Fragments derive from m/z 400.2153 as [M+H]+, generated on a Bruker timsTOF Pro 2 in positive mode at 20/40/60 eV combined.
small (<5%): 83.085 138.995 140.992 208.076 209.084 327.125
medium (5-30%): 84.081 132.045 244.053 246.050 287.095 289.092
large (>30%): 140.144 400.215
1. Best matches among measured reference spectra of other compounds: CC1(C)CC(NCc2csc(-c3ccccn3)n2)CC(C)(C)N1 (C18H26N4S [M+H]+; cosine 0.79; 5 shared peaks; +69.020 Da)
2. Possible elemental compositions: C12H29N7O8 (+0.7 ppm), C23H30ClN3O (+0.7 ppm), C17H34FNO6S (-2.7 ppm), C18H30ClF4N3 (+4.0 ppm), C13H25F4N9O (-9.5 ppm); 60 CHNOPSFCl formulas within 10 ppm
3. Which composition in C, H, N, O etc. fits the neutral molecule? C23H30ClN3O
4. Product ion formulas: 244.053 C14H11ClNO+, 140.144 C9H18N+, 132.045 C8H6NO+
5. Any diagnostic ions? 84.081 = tetrahydropyridinium (piperidine type)
6. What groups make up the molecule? amide; secondary amine; benzene ring; piperidine; aryl chloride
7. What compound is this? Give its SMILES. CC1(C)CC(NCc2cccc(NC(=O)c3ccccc3Cl)c2)CC(C)(C)N1
